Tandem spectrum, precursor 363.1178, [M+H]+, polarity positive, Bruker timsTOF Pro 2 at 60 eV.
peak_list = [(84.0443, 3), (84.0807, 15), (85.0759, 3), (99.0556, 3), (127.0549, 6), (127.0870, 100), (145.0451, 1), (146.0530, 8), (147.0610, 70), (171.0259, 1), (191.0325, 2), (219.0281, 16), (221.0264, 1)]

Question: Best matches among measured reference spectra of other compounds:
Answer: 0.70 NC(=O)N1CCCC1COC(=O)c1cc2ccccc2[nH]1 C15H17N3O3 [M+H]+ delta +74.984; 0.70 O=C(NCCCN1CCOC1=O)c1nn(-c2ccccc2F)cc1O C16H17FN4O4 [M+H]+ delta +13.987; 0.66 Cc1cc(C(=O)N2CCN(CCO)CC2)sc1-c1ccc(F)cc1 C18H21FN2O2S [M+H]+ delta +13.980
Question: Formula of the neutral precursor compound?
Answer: C18H19FN2O3S
Question: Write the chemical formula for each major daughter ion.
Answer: 219.0281 C12H8FOS+, 127.0870 C6H11N2O+, 84.0807 C5H10N+
Question: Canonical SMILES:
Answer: Cc1cc(C(=O)NCCCN2CCOC2=O)sc1-c1ccc(F)cc1
